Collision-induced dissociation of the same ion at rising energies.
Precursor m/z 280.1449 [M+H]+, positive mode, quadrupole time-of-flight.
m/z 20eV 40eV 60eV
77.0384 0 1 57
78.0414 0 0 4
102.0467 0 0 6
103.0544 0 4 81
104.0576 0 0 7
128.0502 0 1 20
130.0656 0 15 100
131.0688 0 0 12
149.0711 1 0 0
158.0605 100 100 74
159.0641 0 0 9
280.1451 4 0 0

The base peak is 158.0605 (C10H8NO+) when the collision energy is low and 130.0656 (C9H8N+) when it is high.
Fragments	158.0605 C10H8NO+; 130.0656 C9H8N+; 128.0502 C9H6N+; 77.0384 C6H5+
Formula	C17H17N3O
Smiles	CC(NC(=O)c1cn(C)c2ccccc12)c1ccccn1
